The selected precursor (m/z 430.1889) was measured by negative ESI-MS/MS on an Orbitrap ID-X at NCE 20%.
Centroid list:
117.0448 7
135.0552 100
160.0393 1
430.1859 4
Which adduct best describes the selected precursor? [M-H]-
Formula: C24H25N5O3
Predicted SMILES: N#Cc1ccc(CN2CCC(NC(=O)CC3NC(=O)c4ccccc4NC3=O)CC2)cc1
